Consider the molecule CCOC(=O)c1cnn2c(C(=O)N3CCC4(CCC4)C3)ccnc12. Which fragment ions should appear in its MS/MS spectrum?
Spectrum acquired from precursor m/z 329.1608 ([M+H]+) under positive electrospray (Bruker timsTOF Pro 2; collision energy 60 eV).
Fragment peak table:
<pre>
67.0544/18 = C5H7+
91.0296/9
91.0543/6 = C7H7+
92.0138/8
93.0704/9 = C7H9+
95.0862/22 = C7H11+
118.0406/47 = C6H4N3+
119.0243/34
144.0198/19 = C7H2N3O+
146.0354/100 = C7H4N3O+
162.0301/7 = C7H4N3O2+
255.0875/10 = C13H11N4O2+
</pre>
